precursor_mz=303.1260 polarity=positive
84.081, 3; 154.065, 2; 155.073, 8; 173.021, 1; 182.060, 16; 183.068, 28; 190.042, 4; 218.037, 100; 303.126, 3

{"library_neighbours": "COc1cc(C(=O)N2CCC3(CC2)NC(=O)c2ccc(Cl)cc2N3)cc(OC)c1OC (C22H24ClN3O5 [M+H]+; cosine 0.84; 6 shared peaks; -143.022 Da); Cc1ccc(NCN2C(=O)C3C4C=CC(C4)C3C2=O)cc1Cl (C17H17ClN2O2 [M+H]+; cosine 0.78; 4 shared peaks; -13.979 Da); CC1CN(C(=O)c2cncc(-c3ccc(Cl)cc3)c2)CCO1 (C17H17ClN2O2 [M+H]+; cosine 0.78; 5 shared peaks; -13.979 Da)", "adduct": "[M+H]+", "formula": "C17H19ClN2O", "precursor_ion": "C17H20ClN2O+", "fragments": "218.037 C12H9ClNO+; 190.042 C11H9ClN+; 182.060 C12H8NO+; 155.073 C11H9N+; 84.081 C5H10N+", "neutral_losses": "C5H11N (piperidine) to 218.037", "groups": "tertiary amine, benzene ring, pyridine, piperidine, aryl chloride", "smiles": "Clc1ccccc1Oc1ncccc1CN1CCCCC1", "name": "2-(2-chlorophenoxy)-3-(1-piperidinylmethyl)pyridine", "instrument": "Orbitrap ID-X", "collision_energy": "45% (normalized)"}
